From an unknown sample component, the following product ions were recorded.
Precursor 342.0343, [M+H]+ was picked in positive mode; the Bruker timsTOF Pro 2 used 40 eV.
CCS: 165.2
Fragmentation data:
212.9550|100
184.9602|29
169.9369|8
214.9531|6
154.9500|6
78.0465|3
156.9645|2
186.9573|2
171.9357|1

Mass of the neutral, [M+H]+ basis: 342.0343 - 1.0073 = 341.0270 Da
The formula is C14H16BrNO4 (+2.2 ppm, RDBE 7).
Main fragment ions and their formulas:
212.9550 C8H6BrO2+, loss of C6H11NO2
184.9602 C7H6BrO+, loss of C7H11NO3
169.9369 C6H3BrO+, loss of C8H14NO3
154.9500 C6H4Br+, loss of C8H13NO4
Annotation: COc1ccc(Br)c(C(=O)N2CCC(C)(C(=O)O)C2)c1, C14H16BrNO4
